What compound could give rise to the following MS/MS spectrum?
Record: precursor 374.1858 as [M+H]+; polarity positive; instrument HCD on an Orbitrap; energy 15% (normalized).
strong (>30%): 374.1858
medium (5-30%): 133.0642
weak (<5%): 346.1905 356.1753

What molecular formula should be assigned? C23H23N3O2. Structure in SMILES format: O=C(C1OCCc2ccccc21)N1CCC(c2ccc3cccnc3n2)CC1.
